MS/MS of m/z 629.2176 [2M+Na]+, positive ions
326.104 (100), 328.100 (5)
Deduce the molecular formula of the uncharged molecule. C16H18ClN3O
Which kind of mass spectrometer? Bruker timsTOF Pro 2
Energy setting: 40 eV
CCS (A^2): 247.3
